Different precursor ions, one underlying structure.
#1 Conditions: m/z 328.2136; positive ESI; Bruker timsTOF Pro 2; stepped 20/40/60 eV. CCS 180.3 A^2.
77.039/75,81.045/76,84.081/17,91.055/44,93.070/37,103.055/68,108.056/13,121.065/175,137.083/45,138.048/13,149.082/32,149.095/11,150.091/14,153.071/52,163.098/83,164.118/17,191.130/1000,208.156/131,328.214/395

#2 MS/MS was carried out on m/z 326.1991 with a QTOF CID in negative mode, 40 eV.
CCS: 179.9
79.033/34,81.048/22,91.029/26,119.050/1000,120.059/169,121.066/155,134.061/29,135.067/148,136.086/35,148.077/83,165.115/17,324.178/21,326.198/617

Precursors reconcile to 327.2063 from 328.2136 as [M+H]+, 327.2064 from 326.1991 as [M-H]-.
1. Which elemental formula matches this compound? C18H25N5O
2. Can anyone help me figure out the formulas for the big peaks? from the [M+H]+ precursor, 208.156 C10H18N5+; 191.130 C10H15N4+; 163.098 C8H11N4+; 121.065 C8H9O+; 81.045 C4H5N2+
3. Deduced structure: CNc1cc(N2CCCC2CNC(C)c2cccc(O)c2)ncn1
4. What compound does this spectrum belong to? 3-{1-[({1-[6-(methylamino)pyrimidin-4-yl]pyrrolidin-2-yl}methyl)amino]ethyl}phenol
